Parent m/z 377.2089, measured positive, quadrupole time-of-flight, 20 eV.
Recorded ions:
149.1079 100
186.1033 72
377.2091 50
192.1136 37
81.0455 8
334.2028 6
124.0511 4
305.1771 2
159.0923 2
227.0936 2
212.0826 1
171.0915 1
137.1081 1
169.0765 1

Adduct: [M+H]+
Formula: C21H24N6O
Name: N-[(1-cyclopentyl-1H-pyrazol-3-yl)methyl]-1-phenyl-1H,4H,5H,6H-pyrrolo[3,4-c]pyrazole-5-carboxamide
Smiles: O=C(NCc1ccn(C2CCCC2)n1)N1Cc2cnn(-c3ccccc3)c2C1
